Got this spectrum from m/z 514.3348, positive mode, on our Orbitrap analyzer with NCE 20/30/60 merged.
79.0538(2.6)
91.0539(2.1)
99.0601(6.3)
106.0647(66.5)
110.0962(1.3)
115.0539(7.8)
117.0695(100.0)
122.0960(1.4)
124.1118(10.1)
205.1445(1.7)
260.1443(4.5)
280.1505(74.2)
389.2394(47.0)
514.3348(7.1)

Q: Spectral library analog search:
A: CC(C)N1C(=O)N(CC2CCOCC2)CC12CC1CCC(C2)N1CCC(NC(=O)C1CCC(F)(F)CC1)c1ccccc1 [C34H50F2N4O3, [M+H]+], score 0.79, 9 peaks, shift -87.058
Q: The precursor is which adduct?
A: [M+H]+
Q: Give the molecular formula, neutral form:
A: C29H41F2N5O
Q: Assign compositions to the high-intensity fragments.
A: 389.2394 C23H31F2N2O+, 280.1505 C16H20F2NO+, 124.1118 C8H14N+, 117.0695 C9H9+, 106.0647 C7H8N+
Q: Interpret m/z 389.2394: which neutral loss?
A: C6H11N3
Q: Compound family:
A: Alkaloids and derivatives / Tropane alkaloids
Q: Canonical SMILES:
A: Cc1nnc(C(C)C)n1C1CC2CCC(C1)N2CCC(NC(=O)C1CCC(F)(F)CC1)c1ccccc1
Q: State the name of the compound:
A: Maraviroc
